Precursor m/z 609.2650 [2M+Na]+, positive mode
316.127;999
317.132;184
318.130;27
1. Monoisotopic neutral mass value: 293.1376
2. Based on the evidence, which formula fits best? C14H19N3O4
3. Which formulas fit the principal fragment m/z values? 316.127 C14H19N3NaO4+
4. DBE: 7
5. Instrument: Bruker timsTOF Pro 2
6. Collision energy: stepped 20/40/60 eV
7. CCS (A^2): 255.8
